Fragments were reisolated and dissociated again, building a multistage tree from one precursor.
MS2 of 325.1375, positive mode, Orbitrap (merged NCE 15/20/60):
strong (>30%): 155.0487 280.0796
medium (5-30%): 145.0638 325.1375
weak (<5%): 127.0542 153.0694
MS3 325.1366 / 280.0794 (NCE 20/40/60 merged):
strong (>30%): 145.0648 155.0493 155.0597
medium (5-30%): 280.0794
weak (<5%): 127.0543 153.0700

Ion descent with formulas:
C19H21N2OS+, minus C2H7N gives C17H14NOS+
Adduct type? [M+H]+. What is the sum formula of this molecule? C19H20N2OS. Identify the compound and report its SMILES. CN(C)C(CNC(=O)c1cccc2ccccc12)c1cccs1.
